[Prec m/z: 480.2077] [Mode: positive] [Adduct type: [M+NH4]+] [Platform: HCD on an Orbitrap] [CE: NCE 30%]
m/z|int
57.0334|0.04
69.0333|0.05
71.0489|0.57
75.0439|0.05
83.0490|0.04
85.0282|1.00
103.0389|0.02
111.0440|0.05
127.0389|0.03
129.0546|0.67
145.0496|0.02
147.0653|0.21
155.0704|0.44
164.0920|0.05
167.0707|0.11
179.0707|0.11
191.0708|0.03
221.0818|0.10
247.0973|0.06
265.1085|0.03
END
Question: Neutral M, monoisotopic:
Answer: 462.1737
Question: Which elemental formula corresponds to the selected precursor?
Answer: C20H34NO12+
Question: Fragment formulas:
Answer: 221.0818 C12H13O4+, 179.0707 C10H11O3+, 167.0707 C9H11O3+, 155.0704 C8H11O3+, 147.0653 C6H11O4+, 129.0546 C6H9O3+, 85.0282 C4H5O2+, 71.0489 C4H7O+
Question: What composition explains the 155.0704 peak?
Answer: C8H11O3+
Question: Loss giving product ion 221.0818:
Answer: C8H21NO8
Question: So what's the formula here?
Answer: C20H30O12
Question: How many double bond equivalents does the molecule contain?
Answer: 6
Question: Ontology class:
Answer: Carbohydrates and carbohydrate conjugates
Question: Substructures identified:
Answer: alcohol, methoxy, glycoside, benzene ring
Question: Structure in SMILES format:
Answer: COc1ccc(OC2OC(COC3OC(C)C(O)C(O)C3O)C(O)C(O)C2O)cc1OC
